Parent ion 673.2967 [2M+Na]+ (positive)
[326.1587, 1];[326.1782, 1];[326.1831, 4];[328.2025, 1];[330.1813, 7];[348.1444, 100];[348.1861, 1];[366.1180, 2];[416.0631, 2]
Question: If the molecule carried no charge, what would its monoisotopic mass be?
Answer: 325.1539
Question: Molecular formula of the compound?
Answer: C17H19N5O2
Question: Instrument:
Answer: Bruker timsTOF Pro 2
Question: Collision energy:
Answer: 20 eV
Question: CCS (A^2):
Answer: 247.9
